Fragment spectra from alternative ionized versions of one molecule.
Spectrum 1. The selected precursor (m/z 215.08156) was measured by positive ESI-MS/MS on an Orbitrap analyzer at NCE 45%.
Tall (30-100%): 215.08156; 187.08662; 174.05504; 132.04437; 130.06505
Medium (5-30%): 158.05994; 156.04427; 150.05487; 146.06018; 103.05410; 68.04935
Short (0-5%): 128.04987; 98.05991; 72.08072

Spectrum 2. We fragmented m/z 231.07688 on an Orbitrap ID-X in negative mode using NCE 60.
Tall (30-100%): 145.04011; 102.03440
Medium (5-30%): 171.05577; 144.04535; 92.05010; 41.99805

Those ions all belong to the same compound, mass 232.0848 from 215.08156 as [M+H-H2O]+; 232.0842 from 231.07688 as [M-H]-.
Q: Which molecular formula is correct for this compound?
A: C12H12N2O3
Q: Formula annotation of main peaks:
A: from the [M+H-H2O]+ precursor, 187.08662 C11H11N2O+, 158.05994 C10H8NO+, 156.04427 C10H6NO+
Q: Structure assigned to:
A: 3-(3-methyl-4-oxo-3,4-dihydroquinazolin-2-yl)propanoic acid
Q: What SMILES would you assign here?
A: Cn1c(CCC(=O)O)nc2ccccc2c1=O
